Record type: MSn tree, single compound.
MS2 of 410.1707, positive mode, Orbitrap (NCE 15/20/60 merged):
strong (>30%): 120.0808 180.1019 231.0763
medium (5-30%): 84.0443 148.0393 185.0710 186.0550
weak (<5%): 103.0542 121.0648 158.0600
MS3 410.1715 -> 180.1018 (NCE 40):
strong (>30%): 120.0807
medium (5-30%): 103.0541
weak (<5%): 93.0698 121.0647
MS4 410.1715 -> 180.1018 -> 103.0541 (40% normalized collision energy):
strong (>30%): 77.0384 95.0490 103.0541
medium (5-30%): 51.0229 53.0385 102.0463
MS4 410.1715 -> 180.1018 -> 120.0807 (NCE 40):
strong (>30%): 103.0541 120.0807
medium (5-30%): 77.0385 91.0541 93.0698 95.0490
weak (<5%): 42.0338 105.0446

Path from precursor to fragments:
C22H24N3O5+ -(C12H10N2O3)-> C10H14NO2+ -(C2H7NO2)-> C8H7+
C22H24N3O5+ -(C12H10N2O3)-> C10H14NO2+ -(C2H4O2)-> C8H10N+
- Which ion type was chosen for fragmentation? [M+H]+
- Deduce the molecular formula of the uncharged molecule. C22H23N3O5
- What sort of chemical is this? Organic acids and derivatives > Carboxylic acids and derivatives > Amino acids, peptides, and analogues
- Resolved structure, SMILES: C1(CCC(=O)NC(Cc2ccccc2)C(=O)OC)NC(=O)c2ccccc2NC1=O
